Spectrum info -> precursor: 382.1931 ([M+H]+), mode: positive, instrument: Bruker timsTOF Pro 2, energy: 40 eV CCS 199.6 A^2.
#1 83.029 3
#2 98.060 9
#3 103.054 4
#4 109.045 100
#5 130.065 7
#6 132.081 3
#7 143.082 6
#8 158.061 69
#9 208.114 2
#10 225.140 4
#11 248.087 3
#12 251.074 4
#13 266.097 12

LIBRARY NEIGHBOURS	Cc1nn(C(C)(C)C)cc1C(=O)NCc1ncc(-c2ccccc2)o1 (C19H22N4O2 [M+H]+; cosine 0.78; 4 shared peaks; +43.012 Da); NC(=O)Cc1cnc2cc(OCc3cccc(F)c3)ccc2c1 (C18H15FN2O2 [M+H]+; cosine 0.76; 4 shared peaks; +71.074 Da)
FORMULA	C22H24FN3O2
FRAGMENTS	225.140 C12H18FN2O+, 158.061 C10H8NO+, 143.082 C6H11N2O2+, 130.065 C9H8N+, 109.045 C7H6F+, 103.054 C8H7+, 98.060 C5H8NO+
DIAGNOSTIC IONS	109.045 = fluorobenzyl
SMILES	Cc1ccc2cc(C(=O)NCC3CN(Cc4ccc(F)cc4)CCO3)[nH]c2c1
